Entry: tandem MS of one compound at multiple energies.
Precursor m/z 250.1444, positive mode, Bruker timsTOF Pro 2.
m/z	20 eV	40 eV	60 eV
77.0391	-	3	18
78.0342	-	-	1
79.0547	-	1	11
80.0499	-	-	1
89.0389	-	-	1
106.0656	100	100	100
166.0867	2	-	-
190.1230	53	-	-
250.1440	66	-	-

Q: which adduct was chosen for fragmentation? [M+H]+
Propose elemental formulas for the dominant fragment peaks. 190.1230 C12H16NO+, 106.0656 C7H8N+, 79.0547 C6H7+, 77.0391 C6H5+
Neutral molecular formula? C14H19NO3
Any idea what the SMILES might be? COC(=O)Cc1ccc(NC(=O)CC(C)C)cc1
